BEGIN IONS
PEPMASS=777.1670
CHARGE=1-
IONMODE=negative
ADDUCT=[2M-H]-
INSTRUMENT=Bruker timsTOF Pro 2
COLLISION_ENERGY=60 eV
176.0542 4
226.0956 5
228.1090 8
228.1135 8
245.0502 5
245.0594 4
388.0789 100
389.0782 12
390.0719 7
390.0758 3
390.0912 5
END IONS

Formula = C18H19N3O3S2
Smiles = Cc1ccc(S(=O)(=O)N2CCN(C(=O)c3c[nH]c4ccccc34)CC2)s1
